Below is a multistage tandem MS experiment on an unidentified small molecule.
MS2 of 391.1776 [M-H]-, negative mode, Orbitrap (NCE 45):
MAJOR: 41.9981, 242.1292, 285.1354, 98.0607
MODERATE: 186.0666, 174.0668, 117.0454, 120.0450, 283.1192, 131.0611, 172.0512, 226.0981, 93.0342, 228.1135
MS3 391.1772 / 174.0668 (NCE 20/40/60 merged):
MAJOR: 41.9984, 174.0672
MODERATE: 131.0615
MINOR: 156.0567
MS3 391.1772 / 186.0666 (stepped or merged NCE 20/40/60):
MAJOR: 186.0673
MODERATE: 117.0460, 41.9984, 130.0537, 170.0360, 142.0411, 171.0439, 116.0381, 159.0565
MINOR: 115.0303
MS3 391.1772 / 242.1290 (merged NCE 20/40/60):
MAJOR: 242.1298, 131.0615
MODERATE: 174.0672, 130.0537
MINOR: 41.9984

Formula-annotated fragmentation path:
C22H23N4O3-, minus C13H15NO2 gives C9H8N3O-
C22H23N4O3-, minus C12H15NO2 gives C10H8N3O-
1. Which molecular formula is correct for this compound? C22H24N4O3
2. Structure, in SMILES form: COc1ccccc1CNC(=O)C1CCCN(C(=O)c2ccc3[nH]ncc3c2)C1
